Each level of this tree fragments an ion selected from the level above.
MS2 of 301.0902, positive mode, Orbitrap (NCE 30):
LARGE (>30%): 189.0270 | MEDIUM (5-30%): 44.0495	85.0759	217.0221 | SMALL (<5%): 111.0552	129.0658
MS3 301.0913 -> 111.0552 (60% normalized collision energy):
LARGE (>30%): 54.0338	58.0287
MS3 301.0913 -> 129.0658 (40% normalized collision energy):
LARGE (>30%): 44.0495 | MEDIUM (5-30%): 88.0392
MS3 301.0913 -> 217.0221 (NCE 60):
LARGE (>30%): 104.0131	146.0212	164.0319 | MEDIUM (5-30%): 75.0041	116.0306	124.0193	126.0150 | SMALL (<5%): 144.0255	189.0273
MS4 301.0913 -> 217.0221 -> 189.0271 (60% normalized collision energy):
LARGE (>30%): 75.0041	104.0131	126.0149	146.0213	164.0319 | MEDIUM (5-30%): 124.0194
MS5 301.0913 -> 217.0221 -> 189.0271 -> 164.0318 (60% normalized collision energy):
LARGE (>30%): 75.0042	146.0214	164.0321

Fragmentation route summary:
C12H12F3N4O2+ -(C7H5F3N2O)-> C5H7N2O+
C12H12F3N4O2+ -(C7H3F3N2)-> C5H9N2O2+
C12H12F3N4O2+ -(C4H8N2)-> C8H4F3N2O2+ -(CO)-> C7H4F3N2O+
Adduct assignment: [M+H]+
What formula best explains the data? C12H11F3N4O2
SMILES: CN(CCC#N)C(=O)C(=O)Nc1cc(C(F)(F)F)ccn1
